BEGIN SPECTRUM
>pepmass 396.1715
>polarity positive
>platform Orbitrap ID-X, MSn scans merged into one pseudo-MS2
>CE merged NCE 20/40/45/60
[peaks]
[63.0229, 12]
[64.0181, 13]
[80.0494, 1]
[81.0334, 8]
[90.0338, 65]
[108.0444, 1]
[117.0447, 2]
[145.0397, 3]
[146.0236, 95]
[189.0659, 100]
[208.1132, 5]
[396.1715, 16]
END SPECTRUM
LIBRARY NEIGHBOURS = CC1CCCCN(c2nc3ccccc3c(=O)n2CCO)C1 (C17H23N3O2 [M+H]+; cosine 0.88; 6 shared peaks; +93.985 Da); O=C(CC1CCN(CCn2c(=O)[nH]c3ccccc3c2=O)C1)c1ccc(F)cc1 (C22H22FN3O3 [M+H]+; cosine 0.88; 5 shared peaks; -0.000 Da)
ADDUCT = [M+H]+
CANDIDATE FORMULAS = C14H23F6N3O3 (-0.3 ppm), C22H22FN3O3 (-0.7 ppm), C16H23FN7O2P (+1.9 ppm), C16H27ClFN3O5 (+4.8 ppm); 49 CHNOPSFCl formulas within 5 ppm
FORMULA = C22H22FN3O3
PRECURSOR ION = C22H23FN3O3+
FRAGMENTS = 208.1132 C12H15FNO+; 189.0659 C10H9N2O2+; 146.0236 C8H4NO2+; 145.0397 C8H5N2O+; 90.0338 C6H4N+; 81.0334 C5H5O+; 63.0229 C5H3+
SMILES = O=C(c1ccc(F)cc1)C1CCN(CCn2c(=O)[nH]c3ccccc3c2=O)CC1
NAME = Ketanserin
